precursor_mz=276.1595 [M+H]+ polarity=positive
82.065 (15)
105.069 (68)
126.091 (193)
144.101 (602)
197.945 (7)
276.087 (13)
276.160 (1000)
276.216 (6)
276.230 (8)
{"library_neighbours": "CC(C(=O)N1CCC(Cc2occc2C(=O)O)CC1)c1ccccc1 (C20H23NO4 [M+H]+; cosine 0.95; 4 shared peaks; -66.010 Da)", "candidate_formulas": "C16H21NO3 (+0.3 ppm), C14H23F2NS (+1.1 ppm), C11H22ClN5O (+3.4 ppm), C13H22FNO4 (-3.9 ppm), C10H22N5O2P (+4.0 ppm); 6 CHNOPSFCl formulas within 5 ppm", "formula": "C16H21NO3", "fragments": "144.101 C7H14NO2+, 126.091 C7H12NO+, 105.069 C8H9+", "groups": "carboxylic acid; amide; benzene ring; piperidine", "smiles": "Cc1ccccc1CC(=O)N1CCC(CC(=O)O)CC1", "instrument": "Orbitrap ID-X", "collision_energy": "NCE 20"}
